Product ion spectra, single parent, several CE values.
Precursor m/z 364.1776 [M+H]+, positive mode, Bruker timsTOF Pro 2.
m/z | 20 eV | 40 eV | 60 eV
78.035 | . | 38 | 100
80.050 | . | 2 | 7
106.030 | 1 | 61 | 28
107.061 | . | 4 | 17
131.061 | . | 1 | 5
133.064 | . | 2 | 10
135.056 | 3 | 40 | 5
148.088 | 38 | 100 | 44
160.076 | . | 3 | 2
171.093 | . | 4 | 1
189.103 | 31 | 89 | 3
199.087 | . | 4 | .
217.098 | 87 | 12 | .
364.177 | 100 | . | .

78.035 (C5H4N+) becomes the base peak at high energy, while 364.177 (C20H22N5O2+) holds that role at low energy.
Q: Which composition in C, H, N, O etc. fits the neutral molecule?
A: C20H21N5O2
Q: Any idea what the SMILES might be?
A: Cc1n[nH]c2cc(NC(=O)C3CCN(C(=O)c4ccccn4)CC3)ccc12
